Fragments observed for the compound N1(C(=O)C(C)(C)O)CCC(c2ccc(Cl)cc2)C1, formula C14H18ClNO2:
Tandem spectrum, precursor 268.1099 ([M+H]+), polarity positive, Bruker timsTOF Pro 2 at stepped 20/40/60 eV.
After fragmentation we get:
strong (>30%): 222.1055 [C13H17ClN+] 250.0999 [C14H17ClNO+]
medium (5-30%): 115.0548 [C9H7+] 125.0161 [C7H6Cl+] 128.0628 [C10H8+] 129.0707 [C10H9+] 130.0782 [C10H10+] 165.0477 [C10H10Cl+] 180.0582 [C10H11ClN+] 268.1104 [C14H19ClNO2+]
weak (<5%): 127.0550 [C10H7+]
CCS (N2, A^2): 164.1
